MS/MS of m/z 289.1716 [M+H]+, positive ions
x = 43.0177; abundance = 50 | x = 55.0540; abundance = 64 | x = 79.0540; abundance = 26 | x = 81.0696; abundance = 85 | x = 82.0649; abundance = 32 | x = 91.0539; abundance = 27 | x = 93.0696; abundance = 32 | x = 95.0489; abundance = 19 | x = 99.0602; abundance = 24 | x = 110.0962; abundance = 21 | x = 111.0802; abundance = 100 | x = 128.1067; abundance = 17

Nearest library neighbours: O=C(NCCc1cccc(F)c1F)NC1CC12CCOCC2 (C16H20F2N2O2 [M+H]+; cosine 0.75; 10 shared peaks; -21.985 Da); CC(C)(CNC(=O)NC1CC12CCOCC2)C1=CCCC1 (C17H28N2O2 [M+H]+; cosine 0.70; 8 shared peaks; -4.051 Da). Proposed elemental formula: C14H22F2N2O2. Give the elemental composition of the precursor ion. C14H23F2N2O2+. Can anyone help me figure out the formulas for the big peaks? 111.0802 C7H11O+; 93.0696 C7H9+; 91.0539 C7H7+; 82.0649 C5H8N+; 81.0696 C6H9+; 79.0540 C6H7+; 55.0540 C4H7+; 43.0177 C2H3O+. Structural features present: urea. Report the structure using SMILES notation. O=C(NC1CCC(F)(F)CC1)NC1CC12CCOCC2. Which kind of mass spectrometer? Orbitrap ID-X. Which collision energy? NCE 60%.
